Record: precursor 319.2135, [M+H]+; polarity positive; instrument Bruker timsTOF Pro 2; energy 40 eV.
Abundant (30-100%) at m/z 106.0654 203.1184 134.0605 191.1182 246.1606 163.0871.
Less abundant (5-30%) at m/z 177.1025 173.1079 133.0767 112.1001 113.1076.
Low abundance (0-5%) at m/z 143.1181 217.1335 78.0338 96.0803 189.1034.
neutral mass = 318.2056
formula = C17H26N4O2
name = N-ethyl-2-[4-(3-ethylpyridine-2-carbonyl)-1,4-diazepan-1-yl]acetamide
smiles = CCNC(=O)CN1CCCN(C(=O)c2ncccc2CC)CC1
